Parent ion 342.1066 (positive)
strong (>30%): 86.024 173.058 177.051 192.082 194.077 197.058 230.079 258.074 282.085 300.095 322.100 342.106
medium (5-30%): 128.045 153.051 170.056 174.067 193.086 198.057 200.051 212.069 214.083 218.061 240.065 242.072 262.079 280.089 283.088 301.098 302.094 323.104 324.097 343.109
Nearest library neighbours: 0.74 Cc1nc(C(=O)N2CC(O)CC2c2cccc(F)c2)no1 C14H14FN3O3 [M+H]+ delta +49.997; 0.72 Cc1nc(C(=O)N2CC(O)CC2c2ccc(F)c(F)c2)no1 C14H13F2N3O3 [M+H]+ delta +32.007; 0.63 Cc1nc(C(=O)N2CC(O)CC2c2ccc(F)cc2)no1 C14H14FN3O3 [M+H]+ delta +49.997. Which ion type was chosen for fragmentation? [M+H]+. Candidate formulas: C8H14F3N9OS (-0.3 ppm), C15H14F3N3O3 (+1.8 ppm), C12H15N5O7 (+6.4 ppm), C17H21ClFNOS (-6.8 ppm), C10H20F5N3S2 (-7.5 ppm); 79 CHNOPSFCl formulas within 10 ppm. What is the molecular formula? C15H14F3N3O3. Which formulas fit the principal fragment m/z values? 300.095 C13H13F3N3O2+, 173.058 C9H8F3+, 86.024 C3H4NO2+. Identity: 1-(5-methyl-1,2,4-oxadiazole-3-carbonyl)-5-[2-(trifluoromethyl)phenyl]pyrrolidin-3-ol. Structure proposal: Cc1nc(C(=O)N2CC(O)CC2c2ccccc2C(F)(F)F)no1. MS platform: Bruker timsTOF Pro 2. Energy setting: 20 eV. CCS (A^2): 168.4.
